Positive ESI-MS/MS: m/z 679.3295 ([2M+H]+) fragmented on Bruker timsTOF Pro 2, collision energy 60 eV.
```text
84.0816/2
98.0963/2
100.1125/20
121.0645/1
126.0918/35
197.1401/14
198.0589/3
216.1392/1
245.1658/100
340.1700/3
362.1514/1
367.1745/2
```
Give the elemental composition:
C16H25N3O3S
SMILES:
C1CCCCCN1C(=O)NCc1ccc(CS(=O)(=O)NC)cc1
